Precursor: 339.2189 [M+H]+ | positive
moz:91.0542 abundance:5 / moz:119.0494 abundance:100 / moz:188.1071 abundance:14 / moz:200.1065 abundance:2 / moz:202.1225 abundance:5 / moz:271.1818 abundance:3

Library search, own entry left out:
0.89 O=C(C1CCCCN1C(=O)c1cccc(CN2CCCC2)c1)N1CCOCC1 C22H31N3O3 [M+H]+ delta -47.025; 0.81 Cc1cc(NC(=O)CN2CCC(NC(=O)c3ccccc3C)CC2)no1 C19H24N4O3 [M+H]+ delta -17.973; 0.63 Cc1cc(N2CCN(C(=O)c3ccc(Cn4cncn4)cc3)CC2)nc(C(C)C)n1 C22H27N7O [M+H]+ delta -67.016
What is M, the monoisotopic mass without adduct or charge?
338.2107
Deduce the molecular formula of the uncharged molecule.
C20H26N4O
Assign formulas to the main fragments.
202.1225 C13H16NO+, 188.1071 C12H14NO+, 119.0494 C8H7O+, 91.0542 C7H7+
From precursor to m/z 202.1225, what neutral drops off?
C7H11N3
What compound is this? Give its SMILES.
C1CCN(Cc2cccc(C(=O)N3CCCC(n4ccnc4)C3)c2)C1
Instrument:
Bruker timsTOF Pro 2
Collision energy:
40 eV
Collision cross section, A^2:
174.9
